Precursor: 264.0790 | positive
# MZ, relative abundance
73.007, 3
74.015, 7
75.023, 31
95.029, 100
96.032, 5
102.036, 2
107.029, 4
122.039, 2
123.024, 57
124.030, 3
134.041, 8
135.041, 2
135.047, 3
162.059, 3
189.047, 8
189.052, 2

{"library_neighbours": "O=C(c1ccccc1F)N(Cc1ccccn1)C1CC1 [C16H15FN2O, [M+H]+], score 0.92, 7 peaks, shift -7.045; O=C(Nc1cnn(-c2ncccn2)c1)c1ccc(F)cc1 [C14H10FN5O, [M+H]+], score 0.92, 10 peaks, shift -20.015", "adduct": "[M+H]+", "formula": "C12H10FN3O3", "fragments": "189.047 C10H6FN2O+, 123.024 C7H4FO+, 107.029 C7H4F+, 95.029 C6H4F+, 75.023 C6H3+", "smiles": "O=C(O)Cn1cc(NC(=O)c2ccccc2F)cn1", "instrument": "Bruker timsTOF Pro 2", "collision_energy": "60 eV", "ccs": "159.6"}
